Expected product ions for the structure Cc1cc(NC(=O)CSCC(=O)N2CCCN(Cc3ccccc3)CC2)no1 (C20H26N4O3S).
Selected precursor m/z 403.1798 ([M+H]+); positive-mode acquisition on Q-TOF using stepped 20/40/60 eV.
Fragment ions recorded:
91.055:81[C7H7+] 98.085:4[C5H10N2+] 130.033:4[C5H8NOS+] 132.049:9[C5H10NOS+] 146.097:4[C10H12N+] 158.064:3[C7H12NOS+] 186.083:3[C8H14N2OS+] 187.090:5[C8H15N2OS+] 191.155:6[C12H19N2+] 277.137:6[C15H21N2OS+] 305.132:12[C16H21N2O2S+] 403.181:100[C20H27N4O3S+]
